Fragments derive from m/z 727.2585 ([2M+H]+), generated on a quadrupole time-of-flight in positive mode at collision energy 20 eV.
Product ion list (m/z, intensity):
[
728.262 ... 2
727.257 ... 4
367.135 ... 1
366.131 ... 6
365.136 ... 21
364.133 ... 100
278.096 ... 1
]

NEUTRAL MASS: 363.1253
FORMULA: C17H21N3O4S
